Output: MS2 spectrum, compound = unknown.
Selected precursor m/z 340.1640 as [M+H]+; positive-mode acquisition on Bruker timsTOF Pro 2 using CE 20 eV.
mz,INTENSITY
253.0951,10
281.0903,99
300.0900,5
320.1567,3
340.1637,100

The [M+H]+ assignment implies a neutral mass of 340.1640 - 1.0073 = 339.1567 Da.
Of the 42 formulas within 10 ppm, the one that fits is C17H20F3N3O (+2.6 ppm, RDBE 8).
Fragment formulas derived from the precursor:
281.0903 C14H12F3N2O+, loss of C3H9N
253.0951 C13H12F3N2+, loss of C4H9NO
This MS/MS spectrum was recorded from CC(C)NC(=O)C1CCN(c2ccc(C#N)cc2C(F)(F)F)CC1, which has the formula C17H20F3N3O.
